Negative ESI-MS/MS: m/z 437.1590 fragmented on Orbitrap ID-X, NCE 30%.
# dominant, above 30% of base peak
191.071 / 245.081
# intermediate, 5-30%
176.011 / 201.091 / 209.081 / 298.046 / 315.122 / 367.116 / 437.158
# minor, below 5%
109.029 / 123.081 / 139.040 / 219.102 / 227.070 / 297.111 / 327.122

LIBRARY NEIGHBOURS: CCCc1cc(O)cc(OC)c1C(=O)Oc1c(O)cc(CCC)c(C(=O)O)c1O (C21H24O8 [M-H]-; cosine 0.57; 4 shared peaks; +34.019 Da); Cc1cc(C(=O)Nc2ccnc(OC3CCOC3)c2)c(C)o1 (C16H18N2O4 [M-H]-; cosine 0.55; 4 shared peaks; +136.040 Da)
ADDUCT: [M-H]-
CANDIDATE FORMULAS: C20H28FN4O2PS (+1.9 ppm), C12H32FN6O4PS2 (+3.3 ppm), C25H26O7 (-3.6 ppm); 108 CHNOPSFCl formulas within 5 ppm
FORMULA: C25H26O7
FRAGMENTS: 367.116 C21H19O6-, 315.122 C18H19O5-, 245.081 C14H13O4-
SMILES: C=C(C)C(O)Cc1c(O)cc(O)c2c(=O)c(CC=C(C)C)c(-c3ccc(O)cc3O)oc12
